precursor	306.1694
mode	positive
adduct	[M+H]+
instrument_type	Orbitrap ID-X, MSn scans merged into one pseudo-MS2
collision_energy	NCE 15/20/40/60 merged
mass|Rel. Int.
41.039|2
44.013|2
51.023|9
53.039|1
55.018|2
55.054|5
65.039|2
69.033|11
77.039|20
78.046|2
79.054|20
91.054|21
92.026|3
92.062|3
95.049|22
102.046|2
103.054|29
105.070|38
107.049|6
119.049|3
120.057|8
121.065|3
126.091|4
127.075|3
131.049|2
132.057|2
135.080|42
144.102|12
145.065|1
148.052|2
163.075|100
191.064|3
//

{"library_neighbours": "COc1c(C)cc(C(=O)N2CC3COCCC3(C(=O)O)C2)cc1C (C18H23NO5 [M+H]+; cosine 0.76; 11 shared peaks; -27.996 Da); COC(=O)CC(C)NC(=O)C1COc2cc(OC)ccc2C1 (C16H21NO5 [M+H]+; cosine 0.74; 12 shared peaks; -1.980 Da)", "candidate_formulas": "C12H24ClN5O2 (+0.9 ppm), C11H24N5O3P (+1.5 ppm), C17H23NO4 (-1.9 ppm), C10H20FN7O3 (+3.1 ppm); 9 CHNOPSFCl formulas within 5 ppm", "formula": "C17H23NO4", "fragments": "163.075 C10H11O2+, 135.080 C9H11O+, 105.070 C8H9+, 103.054 C8H7+, 95.049 C6H7O+, 91.054 C7H7+, 79.054 C6H7+, 77.039 C6H5+", "smiles": "CCC1OCCC1C(=O)NC1CCOc2ccc(OC)cc21"}
